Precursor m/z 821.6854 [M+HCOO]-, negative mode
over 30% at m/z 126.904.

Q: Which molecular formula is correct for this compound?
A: C15H11I4NO4
Q: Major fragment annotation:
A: 126.904 I-
Q: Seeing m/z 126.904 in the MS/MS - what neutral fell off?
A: C16H12I3NO6
Q: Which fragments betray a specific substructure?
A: 126.904 = iodide
Q: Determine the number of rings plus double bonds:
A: 9
Q: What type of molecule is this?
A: Carboxylic acids and derivatives / Amino acids, peptides, and analogues
Q: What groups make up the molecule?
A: carboxylic acid; phenol; primary amine; benzene ring
Q: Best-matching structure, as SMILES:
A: NC(Cc1cc(I)c(Oc2cc(I)c(O)c(I)c2)c(I)c1)C(=O)O
Q: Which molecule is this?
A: D-Thyroxine
Q: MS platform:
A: Orbitrap ID-X
Q: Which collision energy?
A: merged NCE 15/20/60
